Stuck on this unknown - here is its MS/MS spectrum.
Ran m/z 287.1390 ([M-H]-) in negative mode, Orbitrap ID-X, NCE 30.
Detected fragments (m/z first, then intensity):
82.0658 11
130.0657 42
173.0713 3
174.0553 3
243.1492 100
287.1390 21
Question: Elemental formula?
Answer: C16H20N2O3
Question: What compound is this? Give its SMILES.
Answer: CC(C)CC(NC(=O)c1ccc2ccn(C)c2c1)C(=O)O
